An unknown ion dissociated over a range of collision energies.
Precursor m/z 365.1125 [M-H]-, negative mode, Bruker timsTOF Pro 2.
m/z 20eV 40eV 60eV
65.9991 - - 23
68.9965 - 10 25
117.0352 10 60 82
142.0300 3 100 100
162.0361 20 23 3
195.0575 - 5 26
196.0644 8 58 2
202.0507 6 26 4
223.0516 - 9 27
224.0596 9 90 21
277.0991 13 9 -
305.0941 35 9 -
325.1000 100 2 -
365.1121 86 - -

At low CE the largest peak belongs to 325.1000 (C18H14FN2O3-); by high CE, 142.0300 (C9H4NO-) is largest.
1. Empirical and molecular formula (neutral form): C18H17F3N2O3
2. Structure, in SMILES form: O=C(NC(c1ccccc1)C(F)(F)F)C1CC(=O)N(Cc2ccco2)C1
